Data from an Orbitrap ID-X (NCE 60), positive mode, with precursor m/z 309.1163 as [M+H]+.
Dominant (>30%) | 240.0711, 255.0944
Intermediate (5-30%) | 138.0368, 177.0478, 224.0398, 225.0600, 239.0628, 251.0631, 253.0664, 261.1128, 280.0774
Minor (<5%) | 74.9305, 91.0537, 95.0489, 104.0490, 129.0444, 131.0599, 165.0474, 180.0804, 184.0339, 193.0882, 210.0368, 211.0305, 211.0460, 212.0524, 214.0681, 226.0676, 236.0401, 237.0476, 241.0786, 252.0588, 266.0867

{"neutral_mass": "308.1096", "precursor_ion": "C17H17N4S+", "fragments": "280.0774 C15H12N4S+; 225.0600 C14H11NS+; 214.0681 C13H12NS+; 210.0368 C13H8NS+; 177.0478 C9H9N2S+; 138.0368 C7H8NS+; 104.0490 C7H6N+", "formula": "C17H16N4S", "rdbe": "12", "class": "Organoheterocyclic compounds > Thienodiazepines", "groups": "benzene ring, thiophene", "smiles": "CCc1cc2c(s1)-n1c(C)nnc1CN=C2c1ccccc1", "name": "Deschloroetizolam"}
